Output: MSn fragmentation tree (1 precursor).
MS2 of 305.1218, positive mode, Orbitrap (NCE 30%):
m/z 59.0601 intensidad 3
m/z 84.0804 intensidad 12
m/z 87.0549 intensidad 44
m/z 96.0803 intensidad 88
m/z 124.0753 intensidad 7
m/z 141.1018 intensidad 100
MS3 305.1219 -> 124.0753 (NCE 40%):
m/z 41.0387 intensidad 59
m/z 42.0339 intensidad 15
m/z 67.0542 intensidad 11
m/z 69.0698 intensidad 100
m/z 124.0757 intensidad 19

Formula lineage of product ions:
C12H16F3N4O2+ -(C5H6F3N3O)-> C7H10NO+
How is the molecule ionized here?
[M+H]+
Deduce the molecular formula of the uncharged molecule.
C12H15F3N4O2
Output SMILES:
C(F)(F)(F)c1ccnc(OC2CCN(CC(N)=O)CC2)n1
